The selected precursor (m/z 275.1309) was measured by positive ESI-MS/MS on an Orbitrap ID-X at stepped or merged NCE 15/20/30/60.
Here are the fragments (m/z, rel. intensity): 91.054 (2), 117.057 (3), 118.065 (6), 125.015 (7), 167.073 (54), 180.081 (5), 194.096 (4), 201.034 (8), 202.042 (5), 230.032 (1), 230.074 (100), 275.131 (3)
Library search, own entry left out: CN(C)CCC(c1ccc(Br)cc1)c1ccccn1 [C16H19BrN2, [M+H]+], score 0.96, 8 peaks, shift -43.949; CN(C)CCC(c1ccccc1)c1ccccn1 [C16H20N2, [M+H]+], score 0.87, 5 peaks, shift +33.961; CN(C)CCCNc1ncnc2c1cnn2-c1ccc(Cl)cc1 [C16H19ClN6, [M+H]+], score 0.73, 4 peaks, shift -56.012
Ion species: [M+H]+
Formula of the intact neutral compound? C16H19ClN2
Precursor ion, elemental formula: C16H20ClN2+
For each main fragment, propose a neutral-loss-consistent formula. 230.074 C14H13ClN+, 201.034 C12H8ClN+, 167.073 C12H9N+
Determine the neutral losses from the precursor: C2H7N (dimethylamine or ethylamine) to 230.074
Which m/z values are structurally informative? 125.015 = chlorobenzyl, 91.054 = benzyl/tropylium
What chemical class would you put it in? Organoheterocyclic compounds > Pyridines and derivatives > Pheniramines
Propose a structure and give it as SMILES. CN(C)CCC(c1ccc(Cl)cc1)c1ccccn1
Identity: Dexchlorpheniramine
